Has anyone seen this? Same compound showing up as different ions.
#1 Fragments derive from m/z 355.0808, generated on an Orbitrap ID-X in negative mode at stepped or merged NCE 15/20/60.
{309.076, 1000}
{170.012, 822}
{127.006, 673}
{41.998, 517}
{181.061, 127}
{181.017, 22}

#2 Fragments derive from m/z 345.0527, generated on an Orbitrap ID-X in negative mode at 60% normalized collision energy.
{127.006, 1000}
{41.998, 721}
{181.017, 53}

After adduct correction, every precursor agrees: 310.0826 from 355.0808 as [M+HCOO]-, 310.0833 from 345.0527 as [M+Cl]-.
Deduce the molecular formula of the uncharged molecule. C13H15ClN4O3
MS2 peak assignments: from the [M+Cl]- precursor, 181.017 C8H6ClN2O-; 127.006 C5H4ClN2-; 41.998 CNO-
SMILES: CC(C)N1C(=O)CC(NC(=O)Nc2cncc(Cl)c2)C1=O
